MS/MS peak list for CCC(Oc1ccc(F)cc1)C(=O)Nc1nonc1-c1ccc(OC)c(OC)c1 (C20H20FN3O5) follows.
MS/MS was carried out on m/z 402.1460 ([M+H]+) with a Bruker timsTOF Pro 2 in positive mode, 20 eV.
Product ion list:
125.040 4
153.072 70
163.063 24
180.066 11
191.107 9
192.067 2
192.090 3
205.062 5
207.076 10
222.088 21
245.092 25
260.115 7
261.124 100
262.122 31
290.114 8
372.148 13
384.136 3
402.146 17
